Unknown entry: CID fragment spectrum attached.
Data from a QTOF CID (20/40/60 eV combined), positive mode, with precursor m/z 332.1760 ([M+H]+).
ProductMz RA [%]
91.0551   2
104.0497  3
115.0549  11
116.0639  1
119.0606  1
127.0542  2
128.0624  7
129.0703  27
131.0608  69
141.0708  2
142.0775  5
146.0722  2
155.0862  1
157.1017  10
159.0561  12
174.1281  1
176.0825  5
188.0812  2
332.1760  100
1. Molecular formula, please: C21H21N3O
2. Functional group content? amide, benzene ring, pyridine
3. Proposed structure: O=C(Cc1c[nH]c2ncccc12)NCC1CC12CCc1ccccc12
